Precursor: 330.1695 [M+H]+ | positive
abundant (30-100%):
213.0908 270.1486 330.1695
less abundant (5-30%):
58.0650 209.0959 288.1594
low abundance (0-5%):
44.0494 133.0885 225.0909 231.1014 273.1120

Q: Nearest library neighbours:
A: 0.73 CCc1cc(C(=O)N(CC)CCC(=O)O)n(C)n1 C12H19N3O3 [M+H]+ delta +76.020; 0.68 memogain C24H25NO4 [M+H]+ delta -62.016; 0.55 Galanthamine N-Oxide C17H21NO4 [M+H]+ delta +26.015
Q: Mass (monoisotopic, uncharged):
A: 329.1627
Q: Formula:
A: C19H23NO4
Q: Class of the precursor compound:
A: Alkaloids and derivatives / Amaryllidaceae alkaloids
Q: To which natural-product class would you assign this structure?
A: Alkaloids / Tyrosine alkaloids / Amarylidaceae alkaloids
Q: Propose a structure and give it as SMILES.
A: COc1ccc2c3c1OC1CC(OC(C)=O)C=CC31CCN(C)C2
Q: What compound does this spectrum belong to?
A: O-Acetylgalanthamine
Q: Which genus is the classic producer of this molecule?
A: Narcissus
Q: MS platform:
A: Orbitrap ID-X
Q: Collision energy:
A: NCE 20%
